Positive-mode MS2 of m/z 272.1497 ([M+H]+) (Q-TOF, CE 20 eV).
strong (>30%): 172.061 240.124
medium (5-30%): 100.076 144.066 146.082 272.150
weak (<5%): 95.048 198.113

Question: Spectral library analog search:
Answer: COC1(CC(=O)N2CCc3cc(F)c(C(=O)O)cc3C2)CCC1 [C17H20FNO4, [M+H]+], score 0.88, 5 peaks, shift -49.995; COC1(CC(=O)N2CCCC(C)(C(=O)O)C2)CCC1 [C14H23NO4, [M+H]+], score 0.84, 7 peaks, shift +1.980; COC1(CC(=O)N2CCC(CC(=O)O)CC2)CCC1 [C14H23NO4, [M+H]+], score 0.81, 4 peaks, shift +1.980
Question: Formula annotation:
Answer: C13H21NO5
Question: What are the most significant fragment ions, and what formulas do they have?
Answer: 240.124 C12H18NO4+; 198.113 C10H16NO3+; 172.061 C7H10NO4+; 146.082 C6H12NO3+; 144.066 C6H10NO3+; 100.076 C5H10NO+
Question: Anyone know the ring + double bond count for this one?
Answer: 4
Question: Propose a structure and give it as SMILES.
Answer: OC(=O)C1(OC)CCN(C(=O)CC2(OC)CCC2)C1
